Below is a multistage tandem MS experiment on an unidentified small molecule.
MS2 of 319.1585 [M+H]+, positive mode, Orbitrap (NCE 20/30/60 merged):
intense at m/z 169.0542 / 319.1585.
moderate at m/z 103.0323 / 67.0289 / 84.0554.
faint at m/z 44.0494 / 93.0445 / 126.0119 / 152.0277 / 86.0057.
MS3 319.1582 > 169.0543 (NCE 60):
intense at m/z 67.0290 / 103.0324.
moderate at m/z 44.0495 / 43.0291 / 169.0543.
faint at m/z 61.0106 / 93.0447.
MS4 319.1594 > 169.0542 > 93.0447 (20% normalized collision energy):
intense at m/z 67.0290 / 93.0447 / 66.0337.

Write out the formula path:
C16H23N4OS+ -(C10H14O)-> C6H9N4S+
Question: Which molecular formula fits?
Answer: C16H22N4OS
Question: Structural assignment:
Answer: Cc1ccc(C(C)C)c(OCCSc2nc(N)cc(N)n2)c1
